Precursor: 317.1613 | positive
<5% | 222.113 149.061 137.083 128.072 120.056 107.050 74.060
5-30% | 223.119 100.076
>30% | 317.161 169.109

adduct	[M+H]+
neutral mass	316.1535
formula	C16H20N4O3
fragments	223.119 C10H15N4O2+, 222.113 C12H16NO3+, 169.109 C7H13N4O+, 137.083 C6H9N4+, 100.076 C5H10NO+
smiles	COC1CC(c2ncn[nH]2)N(C(=O)CCOc2ccccc2)C1
instrument	Bruker timsTOF Pro 2
collision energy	20 eV
ccs	171.2
